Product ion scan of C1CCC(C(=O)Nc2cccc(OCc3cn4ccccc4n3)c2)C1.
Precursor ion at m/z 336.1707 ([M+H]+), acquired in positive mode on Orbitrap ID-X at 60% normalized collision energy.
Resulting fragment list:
|mz|Relative intensity|Annotation|
|---:|---:|---:|
|105.0444|0.22||
|131.0601|1.00|C8H7N2+|
|132.0679|0.12|C8H8N2+|
